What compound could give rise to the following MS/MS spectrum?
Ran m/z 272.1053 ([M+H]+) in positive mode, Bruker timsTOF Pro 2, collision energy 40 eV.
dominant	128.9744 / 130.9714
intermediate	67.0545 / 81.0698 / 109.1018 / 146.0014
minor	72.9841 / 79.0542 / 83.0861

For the [M+H]+ case the neutral comes to 272.1053 - 1.0073 = 271.0980 Da.
A 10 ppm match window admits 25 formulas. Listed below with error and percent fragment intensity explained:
C13H18ClNO3 +1.9 ppm, 80%
C12H18NO4P +2.5 ppm, 80%
C11H17N3O3S -3.8 ppm, 80%
Fragment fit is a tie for C13H18ClNO3 and C12H18NO4P. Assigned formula C13H18ClNO3 (+1.9 ppm, RDBE 5).
Diagnostic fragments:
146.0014 C5H5ClNO2+, loss of C8H14O
128.9744 C5H2ClO2+, loss of C8H17NO
109.1018 C8H13+, loss of C5H6ClNO3
83.0861 C6H11+, loss of C7H8ClNO3
81.0698 C6H9+, loss of C7H10ClNO3
72.9841 C3H2Cl+, loss of C10H17NO3
67.0545 C5H7+, loss of C8H12ClNO3
Likely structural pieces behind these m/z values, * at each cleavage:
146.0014 *NC(=O)c1ccc(Cl)o1
128.9744 *C(=O)c1ccc(Cl)o1
Compound: 5-chloro-N-{[(2R,3R)-2-(propan-2-yl)oxolan-3-yl]methyl}furan-2-carboxamide. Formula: C13H18ClNO3. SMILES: CC(C)C1OCCC1CNC(=O)c1ccc(Cl)o1.
